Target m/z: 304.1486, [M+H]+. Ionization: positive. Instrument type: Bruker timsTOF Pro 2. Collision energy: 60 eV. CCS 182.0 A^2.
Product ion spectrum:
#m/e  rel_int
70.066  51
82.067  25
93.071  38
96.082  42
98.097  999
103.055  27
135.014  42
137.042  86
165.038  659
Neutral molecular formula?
C16H21N3OS
Groups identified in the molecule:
tertiary amine, thiophene
What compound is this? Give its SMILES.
CN(Cc1nnc(-c2cc3c(s2)CCCC3)o1)CC1CC1
